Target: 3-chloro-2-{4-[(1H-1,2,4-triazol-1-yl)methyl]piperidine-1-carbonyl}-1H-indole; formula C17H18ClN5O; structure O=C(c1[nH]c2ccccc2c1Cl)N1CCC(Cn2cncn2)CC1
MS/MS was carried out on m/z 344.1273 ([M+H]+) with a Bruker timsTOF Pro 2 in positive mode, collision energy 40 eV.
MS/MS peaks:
98.0969 = 85 C6H12N+
122.9996 = 7
150.0108 = 31 C8H5ClN+
167.1296 = 18 C8H15N4+
178.0056 = 100 C9H5ClNO+
